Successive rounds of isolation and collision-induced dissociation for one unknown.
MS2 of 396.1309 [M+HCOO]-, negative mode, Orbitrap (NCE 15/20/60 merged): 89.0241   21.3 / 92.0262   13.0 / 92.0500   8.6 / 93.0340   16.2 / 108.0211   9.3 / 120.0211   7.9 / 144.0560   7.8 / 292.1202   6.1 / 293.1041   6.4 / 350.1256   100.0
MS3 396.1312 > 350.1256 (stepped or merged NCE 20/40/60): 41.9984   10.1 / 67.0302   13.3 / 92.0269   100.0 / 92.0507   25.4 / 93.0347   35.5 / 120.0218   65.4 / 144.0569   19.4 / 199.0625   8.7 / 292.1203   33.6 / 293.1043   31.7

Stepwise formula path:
C19H18N5O5- -(CH2O2)-> C18H16N5O3-
- Which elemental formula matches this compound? C18H17N5O3
- Which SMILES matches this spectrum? NC(=O)COc1ccc(C(=O)NCc2ccnc(-n3ccnc3)c2)cc1
